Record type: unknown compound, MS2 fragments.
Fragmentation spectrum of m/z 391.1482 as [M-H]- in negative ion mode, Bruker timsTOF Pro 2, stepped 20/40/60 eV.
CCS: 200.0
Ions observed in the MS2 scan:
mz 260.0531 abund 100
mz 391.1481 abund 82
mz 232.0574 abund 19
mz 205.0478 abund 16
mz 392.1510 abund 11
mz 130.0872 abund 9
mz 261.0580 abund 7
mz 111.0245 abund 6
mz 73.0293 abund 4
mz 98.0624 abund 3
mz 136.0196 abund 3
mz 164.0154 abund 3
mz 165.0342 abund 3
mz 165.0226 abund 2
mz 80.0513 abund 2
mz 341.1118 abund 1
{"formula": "C20H22F2N2O4", "smiles": "COCC1CN(C(=O)NCc2ccc(Oc3ccccc3F)c(F)c2)CCO1"}
